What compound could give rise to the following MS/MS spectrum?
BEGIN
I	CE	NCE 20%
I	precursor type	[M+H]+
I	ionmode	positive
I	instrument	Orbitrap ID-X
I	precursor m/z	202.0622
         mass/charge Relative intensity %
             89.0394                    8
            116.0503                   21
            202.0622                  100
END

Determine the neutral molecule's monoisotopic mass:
201.0550
Identify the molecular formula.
C7H8FN3O3
What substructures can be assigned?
carboxylic acid
Compound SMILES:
FC1COCC1n1cc(C(=O)O)nn1
